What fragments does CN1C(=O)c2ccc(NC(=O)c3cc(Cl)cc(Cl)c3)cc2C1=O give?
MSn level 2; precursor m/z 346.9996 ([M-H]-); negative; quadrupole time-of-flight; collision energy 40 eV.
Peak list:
S (>30%): 201.0305 [C10H5N2O3-]
M (5-30%): 144.9618 [C6H3Cl2-], 186.0061 [C9H2N2O3-], 347.0006 [C16H9Cl2N2O3-]
W (<5%): 158.0128 [C8H2N2O2-], 176.0352 [C9H6NO3-]
Ion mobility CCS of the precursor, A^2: 178.7
